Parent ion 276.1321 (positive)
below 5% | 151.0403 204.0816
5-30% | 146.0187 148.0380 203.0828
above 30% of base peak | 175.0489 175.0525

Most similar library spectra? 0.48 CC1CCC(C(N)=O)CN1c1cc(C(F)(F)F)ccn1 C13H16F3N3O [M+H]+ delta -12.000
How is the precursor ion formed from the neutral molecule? [M+H]+
Neutral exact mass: 275.1245
Candidate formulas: C12H16F3N3O (+1.0 ppm), C10H21F3NO2P (-5.0 ppm), C14H17N3O3 (-7.9 ppm); 16 CHNOPSFCl formulas within 10 ppm
MolecularFormula: C12H16F3N3O
Peak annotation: 175.0489 C7H6F3N2+; 148.0380 C6H5F3N+
Predicted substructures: amide, pyridine, trifluoromethyl
Identify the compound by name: N-ethyl-2-{ethyl[4-(trifluoromethyl)pyridin-2-yl]amino}acetamide
Structure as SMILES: C(C)N(CC(=O)NCC)c1cc(C(F)(F)F)ccn1
Instrument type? Bruker timsTOF Pro 2
CE: 40 eV
Collision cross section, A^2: 157.0
